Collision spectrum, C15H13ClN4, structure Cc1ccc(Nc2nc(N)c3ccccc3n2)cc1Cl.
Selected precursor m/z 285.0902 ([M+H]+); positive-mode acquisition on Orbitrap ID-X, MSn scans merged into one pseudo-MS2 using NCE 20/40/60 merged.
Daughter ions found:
strong (>30%): 285.0905 233.0950
medium (5-30%): 232.0872 144.0557 140.0263 249.1137 268.0640 119.0605 167.0373 142.0419 107.0730
weak (<5%): 125.0153 253.0404 117.0447 162.0664
